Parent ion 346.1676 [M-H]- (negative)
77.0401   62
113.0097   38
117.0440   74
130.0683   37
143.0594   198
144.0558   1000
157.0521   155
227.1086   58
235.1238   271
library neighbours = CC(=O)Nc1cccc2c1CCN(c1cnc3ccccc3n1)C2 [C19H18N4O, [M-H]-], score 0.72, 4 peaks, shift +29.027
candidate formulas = C20H21N5O (+0.8 ppm), C14H28F3NO3S (+2.0 ppm), C20H26FNOS (+8.5 ppm); 41 CHNOPSFCl formulas within 10 ppm
formula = C20H21N5O
rdbe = 13
name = N-cyclopropyl-2-(4-phenyl-1H-1,2,3-triazol-1-yl)-N-[1-(pyridin-3-yl)ethyl]acetamide
smiles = CC(c1cccnc1)N(C(=O)Cn1cc(-c2ccccc2)nn1)C1CC1
instrument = Bruker timsTOF Pro 2
collision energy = stepped 20/40/60 eV
ccs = 192.5
